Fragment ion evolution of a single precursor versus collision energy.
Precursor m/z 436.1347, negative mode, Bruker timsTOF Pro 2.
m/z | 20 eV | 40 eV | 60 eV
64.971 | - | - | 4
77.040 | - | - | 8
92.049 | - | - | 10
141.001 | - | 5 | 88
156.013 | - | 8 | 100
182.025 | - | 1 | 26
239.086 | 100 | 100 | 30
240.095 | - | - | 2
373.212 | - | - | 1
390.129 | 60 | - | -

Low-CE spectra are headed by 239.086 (C11H15N2O2S-); high-CE spectra are headed by 156.013 (C6H6NO2S-).
Question: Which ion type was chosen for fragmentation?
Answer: [M+HCOO]-
Question: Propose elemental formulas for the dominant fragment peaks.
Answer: 390.129 C19H21FN3O3S-; 239.086 C11H15N2O2S-; 156.013 C6H6NO2S-; 141.001 C6H5O2S-; 92.049 C6H6N-
Question: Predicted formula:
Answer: C19H22FN3O3S
Question: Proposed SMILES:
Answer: O=C(NCc1ccc(F)cc1)N1CCCN(S(=O)(=O)c2ccccc2)CC1
